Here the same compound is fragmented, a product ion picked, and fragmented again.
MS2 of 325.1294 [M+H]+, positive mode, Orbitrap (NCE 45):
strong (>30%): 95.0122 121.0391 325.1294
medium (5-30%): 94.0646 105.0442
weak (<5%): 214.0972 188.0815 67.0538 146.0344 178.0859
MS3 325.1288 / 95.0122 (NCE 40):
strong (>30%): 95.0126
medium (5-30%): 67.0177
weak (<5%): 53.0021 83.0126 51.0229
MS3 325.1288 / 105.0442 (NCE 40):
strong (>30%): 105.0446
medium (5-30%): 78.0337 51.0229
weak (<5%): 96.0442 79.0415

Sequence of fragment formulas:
C17H17N4O3+, minus C12H14N4O gives C5H3O2+
C17H17N4O3+, minus C11H12N2O3 gives C6H5N2+
Formula: C17H16N4O3
Smiles: O=C(c1ccco1)N1CCCC(c2nc(-c3ccncc3)no2)C1
